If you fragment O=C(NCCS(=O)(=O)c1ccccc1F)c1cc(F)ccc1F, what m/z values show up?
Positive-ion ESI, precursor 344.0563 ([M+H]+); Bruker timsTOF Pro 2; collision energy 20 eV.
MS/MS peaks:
peaks <- data.frame(mzs = c(141.0154, 158.9918, 184.0573, 187.0230, 326.0460, 344.0571),
  intensities = c(1000, 114, 855, 220, 370, 821))
CCS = 169.1
